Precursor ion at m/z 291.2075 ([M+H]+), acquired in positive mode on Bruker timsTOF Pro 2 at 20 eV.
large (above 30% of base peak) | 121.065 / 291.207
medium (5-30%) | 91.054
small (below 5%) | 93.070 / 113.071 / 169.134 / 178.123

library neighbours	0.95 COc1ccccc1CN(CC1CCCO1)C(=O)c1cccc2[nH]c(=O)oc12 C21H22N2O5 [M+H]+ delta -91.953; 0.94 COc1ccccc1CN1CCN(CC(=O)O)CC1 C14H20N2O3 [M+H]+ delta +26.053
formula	C17H26N2O2
diagnostic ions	91.054 = benzyl/tropylium
smiles	COc1ccccc1CN(C)C1CCN(C(C)(C)C)C1=O
